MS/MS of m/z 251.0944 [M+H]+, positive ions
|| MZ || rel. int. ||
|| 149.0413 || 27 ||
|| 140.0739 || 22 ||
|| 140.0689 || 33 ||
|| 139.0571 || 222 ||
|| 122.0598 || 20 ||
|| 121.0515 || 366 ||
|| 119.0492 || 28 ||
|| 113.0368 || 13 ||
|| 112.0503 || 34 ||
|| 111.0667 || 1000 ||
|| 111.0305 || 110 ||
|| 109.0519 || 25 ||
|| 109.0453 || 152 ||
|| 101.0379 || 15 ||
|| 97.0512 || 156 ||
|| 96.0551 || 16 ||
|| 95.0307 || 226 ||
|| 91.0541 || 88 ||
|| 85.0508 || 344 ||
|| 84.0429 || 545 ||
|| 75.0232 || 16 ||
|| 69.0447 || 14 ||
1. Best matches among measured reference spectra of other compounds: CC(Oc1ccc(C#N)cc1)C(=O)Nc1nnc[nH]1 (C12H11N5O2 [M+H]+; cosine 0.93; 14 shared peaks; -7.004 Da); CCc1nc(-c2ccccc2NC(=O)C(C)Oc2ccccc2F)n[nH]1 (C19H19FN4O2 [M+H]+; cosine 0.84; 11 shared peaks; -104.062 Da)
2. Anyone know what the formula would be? C11H11FN4O2
3. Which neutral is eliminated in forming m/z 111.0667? C7H5FO2
4. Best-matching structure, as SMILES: [nH]1cnnc1NC(=O)C(C)Oc1cccc(F)c1
5. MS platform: Bruker timsTOF Pro 2
6. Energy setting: 40 eV
7. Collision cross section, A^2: 160.0
